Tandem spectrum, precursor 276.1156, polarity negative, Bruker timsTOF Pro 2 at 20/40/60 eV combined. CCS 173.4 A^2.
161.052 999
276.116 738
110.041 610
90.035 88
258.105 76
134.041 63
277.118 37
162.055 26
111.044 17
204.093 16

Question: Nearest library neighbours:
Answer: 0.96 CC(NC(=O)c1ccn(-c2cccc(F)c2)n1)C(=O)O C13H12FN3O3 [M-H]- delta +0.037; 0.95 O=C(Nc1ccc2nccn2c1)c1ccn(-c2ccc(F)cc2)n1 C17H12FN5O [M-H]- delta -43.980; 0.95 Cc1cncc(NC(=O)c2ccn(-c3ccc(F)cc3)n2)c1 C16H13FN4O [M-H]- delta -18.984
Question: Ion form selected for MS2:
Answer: [M-H]-
Question: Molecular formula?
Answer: C14H16FN3O2
Question: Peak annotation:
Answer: 258.105 C14H13FN3O-, 161.052 C9H6FN2-
Question: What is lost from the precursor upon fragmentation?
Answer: H2O (water) to 258.105
Question: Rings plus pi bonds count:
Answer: 8
Question: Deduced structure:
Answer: c1(-n2ccc(CN(C)CCC(=O)O)n2)cccc(F)c1
